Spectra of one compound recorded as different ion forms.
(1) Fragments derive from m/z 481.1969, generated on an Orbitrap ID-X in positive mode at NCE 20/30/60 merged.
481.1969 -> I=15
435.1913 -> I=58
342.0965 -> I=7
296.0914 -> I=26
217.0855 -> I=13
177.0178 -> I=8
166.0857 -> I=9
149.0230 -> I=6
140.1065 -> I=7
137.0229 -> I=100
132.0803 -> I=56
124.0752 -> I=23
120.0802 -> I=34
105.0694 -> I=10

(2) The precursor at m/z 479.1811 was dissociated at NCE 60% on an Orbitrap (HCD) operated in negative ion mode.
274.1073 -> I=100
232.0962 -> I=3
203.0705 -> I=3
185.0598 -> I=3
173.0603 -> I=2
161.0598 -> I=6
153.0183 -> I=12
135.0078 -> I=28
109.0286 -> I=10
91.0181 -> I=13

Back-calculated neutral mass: 480.1896 from 481.1969 as [M+H]+; 480.1884 from 479.1811 as [M-H]-.
{"formula": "C26H28N2O7", "fragments": "from the [M-H]- precursor, 274.1073 C15H16NO4-; 161.0598 C10H9O2-; 135.0078 C7H3O3-; 109.0286 C6H5O2-; 91.0181 C6H3O-", "smiles": "CC(=O)N1CCC2(CC1)CC(=O)c1ccc(OCC(=O)NC(Cc3ccccc3)C(=O)O)cc1O2"}
